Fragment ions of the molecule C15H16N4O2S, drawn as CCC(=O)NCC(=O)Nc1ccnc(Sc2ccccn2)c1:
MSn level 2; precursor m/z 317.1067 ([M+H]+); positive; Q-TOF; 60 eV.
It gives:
• (216.060,100)
• (204.060,72)
• (187.033,36)
• (171.080,51)
• (170.072,73)
• (105.045,41)
• (93.045,40)
• (78.034,63)
Ion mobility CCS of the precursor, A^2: 176.0
